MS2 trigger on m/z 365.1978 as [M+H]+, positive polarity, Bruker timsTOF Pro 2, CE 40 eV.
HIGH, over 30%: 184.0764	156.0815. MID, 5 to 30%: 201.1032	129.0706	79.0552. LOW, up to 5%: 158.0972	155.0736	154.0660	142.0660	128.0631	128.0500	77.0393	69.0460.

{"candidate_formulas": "C21H24N4O2 (+1.6 ppm), C13H28N6O4S (+3.4 ppm), C15H29ClN4O4 (+7.7 ppm), C11H28N10S2 (-9.5 ppm); 50 CHNOPSFCl formulas within 10 ppm", "formula": "C21H24N4O2", "fragments": "201.1032 C12H13N2O+; 184.0764 C12H10NO+; 156.0815 C11H10N+", "diagnostic_ions": "77.0393 = phenyl", "groups": "amide, alcohol, benzene ring, pyridine, pyrazole", "smiles": "CCc1cnc2ccccc2c1C(=O)NC1CC(Cn2cccn2)CC1O"}
